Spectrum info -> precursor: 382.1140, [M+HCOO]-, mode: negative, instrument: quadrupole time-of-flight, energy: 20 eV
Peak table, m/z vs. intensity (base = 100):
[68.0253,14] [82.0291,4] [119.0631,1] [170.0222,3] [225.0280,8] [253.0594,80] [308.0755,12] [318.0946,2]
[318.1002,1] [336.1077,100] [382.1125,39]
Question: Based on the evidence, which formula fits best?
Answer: C15H14F3N5O
Question: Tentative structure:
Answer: n1nccn1CC1(O)CCN(c2ccc(C(F)(F)F)c(C#N)c2)C1
